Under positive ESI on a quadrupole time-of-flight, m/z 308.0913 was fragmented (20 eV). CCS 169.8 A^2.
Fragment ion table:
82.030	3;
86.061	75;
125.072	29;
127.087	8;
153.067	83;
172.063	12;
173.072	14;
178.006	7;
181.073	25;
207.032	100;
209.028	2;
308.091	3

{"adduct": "[M+H]+", "formula": "C13H14ClN5O2", "smiles": "CN(C)C(=O)Cn1cc(C(=O)Nc2cccc(Cl)c2)nn1", "name": "N-(3-chlorophenyl)-1-[(dimethylcarbamoyl)methyl]-1H-1,2,3-triazole-4-carboxamide"}
